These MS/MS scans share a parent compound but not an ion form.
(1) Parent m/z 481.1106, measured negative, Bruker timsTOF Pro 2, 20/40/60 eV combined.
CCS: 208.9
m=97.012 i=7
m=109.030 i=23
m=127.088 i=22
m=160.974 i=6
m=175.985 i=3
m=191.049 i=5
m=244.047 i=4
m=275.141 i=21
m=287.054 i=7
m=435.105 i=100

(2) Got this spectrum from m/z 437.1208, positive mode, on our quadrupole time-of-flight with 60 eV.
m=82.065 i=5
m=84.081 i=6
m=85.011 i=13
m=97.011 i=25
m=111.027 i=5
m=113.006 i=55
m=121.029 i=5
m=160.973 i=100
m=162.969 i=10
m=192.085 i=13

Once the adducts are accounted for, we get 436.1124 from 481.1106 as [M+HCOO]-, 436.1135 from 437.1208 as [M+H]+.
Formula	C20H24N2O5S2
Fragments	from the [M+H]+ precursor, 160.973 C5H5O2S2+; 97.011 C5H5S+; 85.011 C4H5S+; 84.081 C5H10N+; 82.065 C5H8N+
Smiles	c1cccc2c1OC(CNC(=O)C1CCCN(S(=O)(=O)c3ccc(C)s3)C1)CO2
